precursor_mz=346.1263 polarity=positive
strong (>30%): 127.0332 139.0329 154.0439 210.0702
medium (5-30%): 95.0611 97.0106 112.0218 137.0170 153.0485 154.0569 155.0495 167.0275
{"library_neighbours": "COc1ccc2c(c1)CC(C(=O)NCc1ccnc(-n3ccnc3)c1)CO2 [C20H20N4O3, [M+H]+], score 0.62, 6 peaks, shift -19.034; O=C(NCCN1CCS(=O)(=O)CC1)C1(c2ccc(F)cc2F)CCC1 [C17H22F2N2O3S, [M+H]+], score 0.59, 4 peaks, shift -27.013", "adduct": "[M+H]+", "neutral_mass": "345.1181", "candidate_formulas": "C19H20FNO2S (-2.5 ppm), C14H23N3O3S2 (+2.7 ppm), C12H22F3N3OS2 (+9.8 ppm); 69 CHNOPSFCl formulas within 10 ppm", "formula": "C14H23N3O3S2", "groups": "amide, sulfonamide, thiazole", "smiles": "CC(C(=O)N1CCc2nc(NS(C)(=O)=O)sc2C1)C(C)(C)C", "instrument": "Bruker timsTOF Pro 2", "collision_energy": "60 eV", "ccs": "187.8"}
